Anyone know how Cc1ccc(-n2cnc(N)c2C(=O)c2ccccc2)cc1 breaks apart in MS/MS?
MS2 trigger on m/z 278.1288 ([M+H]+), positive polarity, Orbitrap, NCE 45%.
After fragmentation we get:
mz	abundance	ion
105.0333	1.00	C7H5O+
106.0649	0.09
118.0649	0.36
145.0759	0.09	C9H9N2+
200.0818	0.35	C11H10N3O+
261.1022	0.72	C17H13N2O+
278.1291	0.09	C17H16N3O+
